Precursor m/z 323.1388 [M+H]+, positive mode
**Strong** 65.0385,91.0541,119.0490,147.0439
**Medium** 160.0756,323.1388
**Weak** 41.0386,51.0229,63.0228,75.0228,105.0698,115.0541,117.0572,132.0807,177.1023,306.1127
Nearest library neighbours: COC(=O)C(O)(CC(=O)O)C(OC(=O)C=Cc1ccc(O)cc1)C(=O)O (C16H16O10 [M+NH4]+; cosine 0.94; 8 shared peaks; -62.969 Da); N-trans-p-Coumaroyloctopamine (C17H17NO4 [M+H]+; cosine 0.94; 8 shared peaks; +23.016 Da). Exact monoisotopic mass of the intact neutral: 322.1317. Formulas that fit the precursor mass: C11H19F5N2O3 (-0.2 ppm), C19H18N2O3 (-0.7 ppm), C10H20FN6O3P (-1.0 ppm), C11H22N4O5S (+1.3 ppm); 24 CHNOPSFCl formulas within 5 ppm. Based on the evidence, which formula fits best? C19H18N2O3. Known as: N-(p-Coumaroyl) Serotonin. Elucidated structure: O=C(C=Cc1ccc(O)cc1)NCCc1c[nH]c2ccc(O)cc12. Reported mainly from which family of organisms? Asteraceae. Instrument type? Orbitrap ID-X, MSn scans merged into one pseudo-MS2. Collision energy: NCE 15/20/40/60 merged.
